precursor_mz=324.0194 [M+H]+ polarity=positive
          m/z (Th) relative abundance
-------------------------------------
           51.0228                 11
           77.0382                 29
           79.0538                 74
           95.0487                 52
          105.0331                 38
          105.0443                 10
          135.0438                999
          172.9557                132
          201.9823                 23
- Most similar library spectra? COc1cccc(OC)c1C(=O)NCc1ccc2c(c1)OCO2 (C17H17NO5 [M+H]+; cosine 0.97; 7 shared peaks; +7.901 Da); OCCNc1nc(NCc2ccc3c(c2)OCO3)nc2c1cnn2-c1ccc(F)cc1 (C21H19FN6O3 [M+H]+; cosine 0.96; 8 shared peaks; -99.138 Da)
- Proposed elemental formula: C15H11Cl2NO3
- Which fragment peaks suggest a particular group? 135.0438 = methylenedioxybenzyl or methoxybenzoyl, 105.0331 = benzoyl, 77.0382 = phenyl
- Propose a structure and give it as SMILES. O=C(NCc1ccc2c(c1)OCO2)c1c(Cl)cccc1Cl
- What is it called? Alda-1
- MS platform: Orbitrap ID-X
- Collision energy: stepped or merged NCE 15/20/60
